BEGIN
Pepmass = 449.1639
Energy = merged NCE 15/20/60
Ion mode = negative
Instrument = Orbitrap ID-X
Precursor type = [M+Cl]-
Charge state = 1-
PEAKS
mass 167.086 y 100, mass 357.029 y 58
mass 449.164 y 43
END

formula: C26H26N2O3
groups: amide, benzene ring
smiles: O=C(NCC1CCCO1)c1cccc(NC(=O)C(c2ccccc2)c2ccccc2)c1
